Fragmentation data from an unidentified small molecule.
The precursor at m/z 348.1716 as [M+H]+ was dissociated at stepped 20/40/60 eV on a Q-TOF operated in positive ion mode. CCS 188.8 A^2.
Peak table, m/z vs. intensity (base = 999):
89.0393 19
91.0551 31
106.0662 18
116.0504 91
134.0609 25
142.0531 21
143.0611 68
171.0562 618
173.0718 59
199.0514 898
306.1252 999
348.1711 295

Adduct [M+H]+ -> M = 348.1716 - 1.0073 = 347.1643 Da
Only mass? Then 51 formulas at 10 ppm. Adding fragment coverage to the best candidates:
C14H21N9S +0.8 ppm, 75%
C13H23ClFN7O +1.9 ppm, 70%
C12H23FN7O2P +2.4 ppm, 74%
C21H21N3O2 +2.7 ppm, 99%
C16H22ClN7 +5.2 ppm, 68%
Top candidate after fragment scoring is C21H21N3O2 at +2.7 ppm with RDBE 13.
Sub-formulas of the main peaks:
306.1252 C18H16N3O2+, loss of propene (C3H6)
199.0514 C11H7N2O2+, loss of C10H15N
173.0718 C10H9N2O+, loss of C11H13NO
171.0562 C10H7N2O+, loss of C11H15NO
143.0611 C9H7N2+, loss of C12H15NO2
116.0504 C8H6N+, loss of C13H16N2O2
91.0551 C7H7+, loss of C14H15N3O2; benzyl/tropylium
Compound: c1(C(C)C)cccc(C)c1NC(=O)c1cccc(Oc2cnccn2)c1; Formula: C21H21N3O2
